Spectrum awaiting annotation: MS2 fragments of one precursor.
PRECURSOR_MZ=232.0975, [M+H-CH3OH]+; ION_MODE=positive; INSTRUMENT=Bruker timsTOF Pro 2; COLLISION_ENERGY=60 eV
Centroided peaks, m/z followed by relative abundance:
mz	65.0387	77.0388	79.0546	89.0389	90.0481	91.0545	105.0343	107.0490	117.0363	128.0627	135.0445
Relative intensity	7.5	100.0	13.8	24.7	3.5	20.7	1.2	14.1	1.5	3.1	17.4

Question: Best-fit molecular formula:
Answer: C14H17NO4
Question: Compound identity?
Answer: 3-[(2-cyclopropyl-2-methoxyacetamido)methyl]benzoic acid
Question: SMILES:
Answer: COC(C(=O)NCc1cccc(C(=O)O)c1)C1CC1
